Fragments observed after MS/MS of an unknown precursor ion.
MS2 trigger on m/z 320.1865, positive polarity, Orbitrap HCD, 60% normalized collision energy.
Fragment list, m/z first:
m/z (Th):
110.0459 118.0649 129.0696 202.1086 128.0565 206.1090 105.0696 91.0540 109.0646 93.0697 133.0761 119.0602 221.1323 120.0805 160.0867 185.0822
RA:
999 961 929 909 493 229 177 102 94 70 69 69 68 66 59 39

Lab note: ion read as [M+H]+, so M = 320.1865 - 1.0073 = 319.1792 Da.
Q: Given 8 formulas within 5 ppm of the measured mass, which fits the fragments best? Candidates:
C11H25N7O2S +0.6 ppm, 43%
C19H21N5 -1.5 ppm, 89%
C18H25NO4 +2.7 ppm, 45%
C8H23F2N7O4 +4.0 ppm, 17%
Peak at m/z 110.0459: consistent with C3H4N5+ from C19H21N5, impossible for C18H25NO4.
Since C19H21N5 explains more fragment intensity than any rival, it was chosen (-1.5 ppm, RDBE 12).
Formulas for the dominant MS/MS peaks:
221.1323 C17H17+, loss of C2H5N5
206.1090 C16H14+, loss of C3H8N5
202.1086 C10H12N5+, loss of C9H10
129.0696 C10H9+, loss of C9H13N5
118.0649 C8H8N+, loss of C11H14N4
110.0459 C3H4N5+, loss of C16H18
105.0696 C8H9+, loss of C11H13N5
93.0697 C7H9+, loss of C12H13N5
91.0540 C7H7+, loss of C12H15N5; benzyl/tropylium
Substructure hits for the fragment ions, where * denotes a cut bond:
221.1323 *C(CC(*)c1cccc(C)c1)c1ccc(C)cc1
118.0649 *NC(*)c1ccc(C)cc1
ID: c1ccc(C)cc1C1CC(c2ccc(C)cc2)Nc2nc(N)nn21  FORMULA: C19H21N5
